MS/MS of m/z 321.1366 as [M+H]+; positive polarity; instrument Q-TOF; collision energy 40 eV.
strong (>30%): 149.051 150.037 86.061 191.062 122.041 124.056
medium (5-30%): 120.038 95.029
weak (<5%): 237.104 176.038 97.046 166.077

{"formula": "C15H17FN4O3", "groups": "amide, secondary amine, benzene ring, morpholine, aryl fluoride", "smiles": "Cc1nc(C(NC(=O)C2CNCCO2)c2ccccc2F)no1", "name": "N-[(2-fluorophenyl)(5-methyl-1,2,4-oxadiazol-3-yl)methyl]morpholine-2-carboxamide"}
